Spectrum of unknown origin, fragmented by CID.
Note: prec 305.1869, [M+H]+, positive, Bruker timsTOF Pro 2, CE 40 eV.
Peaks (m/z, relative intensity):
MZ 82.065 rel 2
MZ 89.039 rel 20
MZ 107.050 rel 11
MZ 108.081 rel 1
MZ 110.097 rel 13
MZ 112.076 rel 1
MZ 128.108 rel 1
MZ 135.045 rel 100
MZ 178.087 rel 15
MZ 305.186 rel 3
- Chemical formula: C17H24N2O3
- Which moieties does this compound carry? amide; alcohol; tertiary amine; benzene ring; piperidine; morpholine
- What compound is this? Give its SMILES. CCN1CCC2OCCN(C(=O)c3cccc(CO)c3)C2C1
